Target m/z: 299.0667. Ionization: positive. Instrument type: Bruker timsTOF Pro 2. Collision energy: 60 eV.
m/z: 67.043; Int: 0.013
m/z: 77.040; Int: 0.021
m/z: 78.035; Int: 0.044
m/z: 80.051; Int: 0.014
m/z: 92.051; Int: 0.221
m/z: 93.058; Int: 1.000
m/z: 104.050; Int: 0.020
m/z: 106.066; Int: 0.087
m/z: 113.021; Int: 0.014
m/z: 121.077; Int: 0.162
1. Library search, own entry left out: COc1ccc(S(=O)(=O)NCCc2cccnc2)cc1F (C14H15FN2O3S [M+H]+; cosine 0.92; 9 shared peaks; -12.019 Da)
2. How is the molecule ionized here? [M+H]+
3. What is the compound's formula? C13H12F2N2O2S
4. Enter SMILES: c1(F)c(F)cccc1S(=O)(=O)NCCc1cccnc1
